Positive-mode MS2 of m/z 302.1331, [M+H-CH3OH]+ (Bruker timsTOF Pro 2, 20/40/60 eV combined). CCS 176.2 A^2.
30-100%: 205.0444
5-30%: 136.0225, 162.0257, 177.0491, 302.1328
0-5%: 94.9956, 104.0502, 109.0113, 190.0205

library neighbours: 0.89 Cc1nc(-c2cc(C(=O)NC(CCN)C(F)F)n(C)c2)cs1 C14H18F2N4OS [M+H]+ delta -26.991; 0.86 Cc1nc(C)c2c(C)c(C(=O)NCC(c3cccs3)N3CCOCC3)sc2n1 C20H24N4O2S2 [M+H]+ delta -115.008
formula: C17H23N3O2S
smiles: COC(C)(CNC(=O)c1cc(-c2csc(C)n2)cn1C)C1CC1
